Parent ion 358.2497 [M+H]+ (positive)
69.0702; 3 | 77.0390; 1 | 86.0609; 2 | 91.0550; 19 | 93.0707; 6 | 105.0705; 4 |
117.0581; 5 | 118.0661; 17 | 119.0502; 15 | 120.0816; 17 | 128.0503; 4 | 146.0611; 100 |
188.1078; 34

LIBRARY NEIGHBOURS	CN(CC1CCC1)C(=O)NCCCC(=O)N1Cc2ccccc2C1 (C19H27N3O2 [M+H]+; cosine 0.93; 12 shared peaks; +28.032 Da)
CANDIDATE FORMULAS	C21H31N3O2 (+2.2 ppm), C11H32FN9OS (-2.9 ppm), C16H31F4N3O (+5.9 ppm), C18H32F5N (-8.6 ppm), C17H27N9 (+9.7 ppm); 22 CHNOPSFCl formulas within 10 ppm
FORMULA	C21H31N3O2
FRAGMENTS	188.1078 C12H14NO+, 146.0611 C9H8NO+, 91.0550 C7H7+
DIAGNOSTIC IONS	91.0550 = benzyl/tropylium
RDBE	8
NAME	3-[4-(2,3-dihydro-1H-isoindol-2-yl)-4-oxobutyl]-1-(3,4-dimethylcyclohexyl)urea
SMILES	CC1CCC(NC(=O)NCCCC(=O)N2Cc3ccccc3C2)CC1C
INSTRUMENT	Bruker timsTOF Pro 2
COLLISION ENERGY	60 eV
CCS	200.3
